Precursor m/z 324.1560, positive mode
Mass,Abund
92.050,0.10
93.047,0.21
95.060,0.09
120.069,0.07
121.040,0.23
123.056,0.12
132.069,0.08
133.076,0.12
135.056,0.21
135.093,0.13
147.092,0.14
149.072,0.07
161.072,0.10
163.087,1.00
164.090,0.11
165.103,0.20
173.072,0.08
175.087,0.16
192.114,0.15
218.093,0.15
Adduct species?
[M+H]+
Candidate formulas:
C12H22FN3O6 (-1.7 ppm), C15H21N3O5 (+1.9 ppm), C10H21F4N3O4 (+5.9 ppm), C14H22N5O2P (-7.4 ppm), C10H19F2N7O3 (-9.3 ppm); 33 CHNOPSFCl formulas within 10 ppm
Molecular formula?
C15H21N3O5
What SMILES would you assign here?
C(=O)(O)c1[nH]c(C2CCCN(C(=O)OC3CCOC3)C2)nc1C
Instrument:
Bruker timsTOF Pro 2
Collision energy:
60 eV
CCS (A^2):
176.1
